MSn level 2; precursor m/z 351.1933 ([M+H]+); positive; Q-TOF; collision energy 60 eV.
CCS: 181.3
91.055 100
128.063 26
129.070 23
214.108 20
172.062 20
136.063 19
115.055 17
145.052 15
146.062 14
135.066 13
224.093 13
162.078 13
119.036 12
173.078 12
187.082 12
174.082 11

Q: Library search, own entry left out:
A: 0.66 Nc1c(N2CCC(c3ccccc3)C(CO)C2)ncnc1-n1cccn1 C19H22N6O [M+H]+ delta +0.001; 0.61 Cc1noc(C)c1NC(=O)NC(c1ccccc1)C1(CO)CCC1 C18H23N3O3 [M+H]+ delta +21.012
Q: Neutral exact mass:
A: 350.1855
Q: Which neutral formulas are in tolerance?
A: C19H22N6O (+1.5 ppm), C16H23FN6O2 (-1.8 ppm), C18H26F4O2 (-2.5 ppm), C15H30N2O5S (-4.3 ppm); 43 CHNOPSFCl formulas within 10 ppm
Q: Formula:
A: C19H22N6O
Q: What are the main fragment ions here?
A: 129.070 C10H9+; 128.063 C10H8+; 91.055 C7H7+
Q: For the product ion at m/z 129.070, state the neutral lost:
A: C9H14N6O
Q: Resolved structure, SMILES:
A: Nc1c(N2CCCC(CO)(c3ccccc3)C2)ncnc1-n1cccn1
